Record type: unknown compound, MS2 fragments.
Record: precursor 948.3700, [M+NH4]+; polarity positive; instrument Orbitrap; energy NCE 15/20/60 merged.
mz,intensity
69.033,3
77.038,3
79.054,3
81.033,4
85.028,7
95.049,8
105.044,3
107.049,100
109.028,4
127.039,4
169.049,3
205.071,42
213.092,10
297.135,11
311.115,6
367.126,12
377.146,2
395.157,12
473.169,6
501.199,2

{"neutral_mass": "930.3369", "precursor_ion": "C42H62NO23+", "fragments": "205.071 C8H13O6+; 107.049 C7H7O+; 85.028 C4H5O2+", "diagnostic_ions": "107.049 = hydroxybenzyl; 77.038 = phenyl", "formula": "C42H58O23", "rdbe": "14", "class": "Organic oxygen compounds / Organooxygen compounds", "groups": "ester; alcohol; glycoside; benzene ring", "name": "Gymnoside III", "smiles": "CC(=O)OCC1OC(OC(CC(=O)OCc2ccc(OC3OC(CO)C(O)C(O)C3O)cc2)(CC(C)C)C(=O)OCc2ccc(OC3OC(CO)C(O)C(O)C3O)cc2)C(O)C(O)C1O"}
